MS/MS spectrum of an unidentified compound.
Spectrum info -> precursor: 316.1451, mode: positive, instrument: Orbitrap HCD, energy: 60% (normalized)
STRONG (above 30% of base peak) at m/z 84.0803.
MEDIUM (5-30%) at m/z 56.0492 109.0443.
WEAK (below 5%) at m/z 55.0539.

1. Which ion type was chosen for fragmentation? [M+H]+
2. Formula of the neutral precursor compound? C17H18FN3O2
3. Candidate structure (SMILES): O=C(Cc1ccc(F)cc1)N1CCCC(Oc2cnccn2)C1
